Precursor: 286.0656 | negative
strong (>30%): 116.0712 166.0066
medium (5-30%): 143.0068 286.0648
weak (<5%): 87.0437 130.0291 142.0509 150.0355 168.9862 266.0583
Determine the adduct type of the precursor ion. [M-H]-. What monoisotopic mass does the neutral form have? 287.0724. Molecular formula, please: C13H15ClFNO3. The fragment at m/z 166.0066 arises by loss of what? C5H9FO2. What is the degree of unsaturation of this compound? 6. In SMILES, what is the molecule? CC(C)(CNC(=O)Cc1c(F)cccc1Cl)C(=O)O. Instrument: Bruker timsTOF Pro 2. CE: stepped 20/40/60 eV. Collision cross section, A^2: 167.4.
